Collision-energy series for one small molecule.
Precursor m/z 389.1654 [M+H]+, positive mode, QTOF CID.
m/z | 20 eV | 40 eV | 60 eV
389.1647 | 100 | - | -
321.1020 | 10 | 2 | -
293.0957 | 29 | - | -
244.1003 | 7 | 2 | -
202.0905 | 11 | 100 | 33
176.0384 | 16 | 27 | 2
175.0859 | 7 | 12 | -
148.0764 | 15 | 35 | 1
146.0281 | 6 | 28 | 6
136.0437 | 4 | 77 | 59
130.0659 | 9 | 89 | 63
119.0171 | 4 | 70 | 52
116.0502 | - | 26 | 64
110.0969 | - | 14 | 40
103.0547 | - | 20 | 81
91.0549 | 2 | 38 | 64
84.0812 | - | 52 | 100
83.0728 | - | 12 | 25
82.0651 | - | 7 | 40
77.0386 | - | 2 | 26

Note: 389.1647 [C19H25N4O3S+] is the top peak at low CE, replaced by 84.0812 [C5H10N+] once the energy is high.
Fragments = 202.0905 C9H16NO2S+, 176.0384 C6H10NO3S+, 146.0281 C5H8NO2S+, 136.0437 C4H10NO2S+, 119.0171 C4H7O2S+, 110.0969 C7H12N+, 91.0549 C7H7+, 84.0812 C5H10N+
Formula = C19H24N4O3S
Smiles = O=C(Cn1cc(-c2ccccc2)nn1)N(C1CCCC1)C1CCS(=O)(=O)C1
